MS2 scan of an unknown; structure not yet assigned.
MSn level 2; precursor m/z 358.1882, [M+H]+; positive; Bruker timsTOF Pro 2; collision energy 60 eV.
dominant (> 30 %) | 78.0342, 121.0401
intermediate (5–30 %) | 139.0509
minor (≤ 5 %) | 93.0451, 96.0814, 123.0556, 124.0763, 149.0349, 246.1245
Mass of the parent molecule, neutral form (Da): 357.1801
Propose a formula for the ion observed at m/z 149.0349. C7H5N2O2+
Empirical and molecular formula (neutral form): C18H23N5O3
Anyone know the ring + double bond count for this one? 10
Best-matching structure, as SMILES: CC(C)c1nc(C2CCCCCN2C(=O)c2ccc(C(N)=O)cn2)no1
